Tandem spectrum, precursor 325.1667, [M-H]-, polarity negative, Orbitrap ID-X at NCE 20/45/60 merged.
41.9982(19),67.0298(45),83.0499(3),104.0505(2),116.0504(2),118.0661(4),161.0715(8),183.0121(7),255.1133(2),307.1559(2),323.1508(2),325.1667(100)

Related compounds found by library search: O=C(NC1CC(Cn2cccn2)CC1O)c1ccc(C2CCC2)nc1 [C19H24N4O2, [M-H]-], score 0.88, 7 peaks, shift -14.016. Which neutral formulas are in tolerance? C18H22N4O2 (-0.9 ppm), C13H22F4N4O (+3.1 ppm), C15H28F2O3S (+3.8 ppm); 17 CHNOPSFCl formulas within 5 ppm. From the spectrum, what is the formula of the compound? C18H22N4O2. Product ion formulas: 161.0715 C9H9N2O-; 118.0661 C8H8N-; 83.0499 C5H7O-; 67.0298 C3H3N2-; 41.9982 CNO-. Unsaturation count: 10. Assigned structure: O=C(NC1CC(Cn2cccn2)CC1O)c1ccnc2c1CCC2.
